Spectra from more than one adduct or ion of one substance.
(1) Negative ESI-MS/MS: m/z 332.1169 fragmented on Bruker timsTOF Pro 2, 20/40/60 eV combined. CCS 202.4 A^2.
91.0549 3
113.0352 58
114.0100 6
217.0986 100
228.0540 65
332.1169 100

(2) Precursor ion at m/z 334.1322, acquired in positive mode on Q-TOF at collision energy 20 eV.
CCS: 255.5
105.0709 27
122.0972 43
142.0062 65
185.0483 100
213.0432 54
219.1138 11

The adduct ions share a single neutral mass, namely 333.1242 from 332.1169 as [M-H]-, 333.1249 from 334.1322 as [M+H]+.
FORMULA: C17H20ClN3O2
FRAGMENTS: from the [M+H]+ precursor, 213.0432 C9H10ClN2O2+; 185.0483 C8H10ClN2O+; 142.0062 C6H5ClNO+; 122.0972 C8H12N+; 105.0709 C8H9+
SMILES: CC(NC(=O)c1cc(Cl)cn1C)C(=O)NCCc1ccccc1
